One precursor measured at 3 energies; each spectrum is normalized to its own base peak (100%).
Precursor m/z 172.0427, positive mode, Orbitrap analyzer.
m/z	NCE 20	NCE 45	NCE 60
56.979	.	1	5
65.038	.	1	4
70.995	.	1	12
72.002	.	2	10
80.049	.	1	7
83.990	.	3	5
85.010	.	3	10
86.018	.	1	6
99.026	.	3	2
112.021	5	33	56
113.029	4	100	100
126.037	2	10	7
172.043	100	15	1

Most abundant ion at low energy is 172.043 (C7H10NO2S+); at high energy it is 113.029 (C5H7NS+).
Which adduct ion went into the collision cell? [M+H]+
Peak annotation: 113.029 C5H7NS+; 112.021 C5H6NS+
Assigned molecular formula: C7H9NO2S
SMILES: Cc1ncsc1CCC(=O)O
